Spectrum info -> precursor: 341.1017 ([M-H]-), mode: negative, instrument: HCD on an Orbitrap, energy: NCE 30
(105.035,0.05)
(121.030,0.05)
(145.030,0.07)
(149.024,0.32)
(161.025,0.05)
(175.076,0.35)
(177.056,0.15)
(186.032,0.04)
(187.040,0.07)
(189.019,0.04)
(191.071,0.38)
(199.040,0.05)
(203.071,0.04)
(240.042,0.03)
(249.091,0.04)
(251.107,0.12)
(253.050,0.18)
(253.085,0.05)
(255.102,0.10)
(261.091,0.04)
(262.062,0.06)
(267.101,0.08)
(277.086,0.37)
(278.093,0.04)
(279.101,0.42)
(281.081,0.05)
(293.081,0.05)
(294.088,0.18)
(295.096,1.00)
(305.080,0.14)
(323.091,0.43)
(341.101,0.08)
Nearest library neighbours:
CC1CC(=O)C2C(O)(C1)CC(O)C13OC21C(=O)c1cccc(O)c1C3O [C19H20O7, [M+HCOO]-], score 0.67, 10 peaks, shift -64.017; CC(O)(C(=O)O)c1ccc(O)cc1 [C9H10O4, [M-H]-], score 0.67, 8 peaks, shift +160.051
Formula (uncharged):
C19H18O6
Looking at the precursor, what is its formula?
C19H17O6-
Annotate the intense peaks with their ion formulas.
323.091 C19H15O5-, 295.096 C18H15O4-, 279.101 C18H15O3-, 277.086 C18H13O3-, 191.071 C11H11O3-
